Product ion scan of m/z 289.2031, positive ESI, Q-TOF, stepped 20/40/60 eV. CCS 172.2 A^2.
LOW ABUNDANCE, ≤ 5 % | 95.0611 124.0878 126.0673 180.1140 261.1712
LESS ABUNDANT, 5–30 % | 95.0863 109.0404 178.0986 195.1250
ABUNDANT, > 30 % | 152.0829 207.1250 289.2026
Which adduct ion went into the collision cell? [M+H]+
Identify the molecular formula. C16H24N4O
Can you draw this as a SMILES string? C=CC1(CN2CCN(c3nccc(OC)n3)CC2)CCC1
